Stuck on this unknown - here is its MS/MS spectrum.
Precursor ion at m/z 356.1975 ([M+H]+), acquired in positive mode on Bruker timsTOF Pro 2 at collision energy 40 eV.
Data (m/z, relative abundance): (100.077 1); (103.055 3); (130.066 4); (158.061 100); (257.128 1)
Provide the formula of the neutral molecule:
C20H25N3O3
Best-matching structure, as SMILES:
COC1CC(C(=O)N2CCCC2)N(C(=O)c2cc3ccc(C)cc3[nH]2)C1
